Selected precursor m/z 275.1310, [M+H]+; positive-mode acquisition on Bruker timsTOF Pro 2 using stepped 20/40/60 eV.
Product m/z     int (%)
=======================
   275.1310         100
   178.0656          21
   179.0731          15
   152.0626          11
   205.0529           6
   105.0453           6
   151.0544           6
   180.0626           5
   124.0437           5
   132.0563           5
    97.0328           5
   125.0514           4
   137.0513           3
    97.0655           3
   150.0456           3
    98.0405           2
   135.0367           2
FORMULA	C14H15FN4O
FRAGMENTS	205.0529 C9H6FN4O+; 179.0731 C8H8FN4+; 97.0655 C6H9O+
SMILES	CC1(C)CC1C(=O)Nc1ccc(-n2cncn2)c(F)c1
